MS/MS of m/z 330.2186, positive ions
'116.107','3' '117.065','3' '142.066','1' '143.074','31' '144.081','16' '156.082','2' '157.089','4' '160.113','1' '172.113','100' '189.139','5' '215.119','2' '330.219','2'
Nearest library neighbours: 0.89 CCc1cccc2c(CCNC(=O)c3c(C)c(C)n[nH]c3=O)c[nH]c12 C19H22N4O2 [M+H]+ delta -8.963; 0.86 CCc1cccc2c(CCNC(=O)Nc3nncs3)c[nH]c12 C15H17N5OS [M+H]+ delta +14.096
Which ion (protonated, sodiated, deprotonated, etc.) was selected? [M+H]+
Q: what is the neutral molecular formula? C19H27N3O2
Equivalents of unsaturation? 8
Proposed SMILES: CCc1cccc2c(CCNC(=O)NC3CCC(O)CC3)c[nH]c12
MS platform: Bruker timsTOF Pro 2
Which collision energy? stepped 20/40/60 eV
CCS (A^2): 181.7
